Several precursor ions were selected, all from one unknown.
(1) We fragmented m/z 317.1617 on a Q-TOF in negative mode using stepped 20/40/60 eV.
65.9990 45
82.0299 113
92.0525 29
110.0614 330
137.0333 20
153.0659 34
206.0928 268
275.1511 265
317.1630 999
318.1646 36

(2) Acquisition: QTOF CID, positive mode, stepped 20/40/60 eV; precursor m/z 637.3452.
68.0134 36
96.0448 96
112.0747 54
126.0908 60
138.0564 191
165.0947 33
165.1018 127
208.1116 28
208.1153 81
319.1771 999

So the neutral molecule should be 318.1690 from 317.1617 as [M-H]-, 318.1690 from 637.3452 as [2M+H]+.
Top-ranked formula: C16H22N4O3
Determine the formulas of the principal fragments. from the [M-H]- precursor, 275.1511 C14H19N4O2-; 206.0928 C10H12N3O2-; 110.0614 C6H8NO-; 82.0299 C4H4NO-; 65.9990 C3NO-
Please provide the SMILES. CCc1noc(C)c1C(=O)NC1CCC(Cc2nnc(C)o2)C1
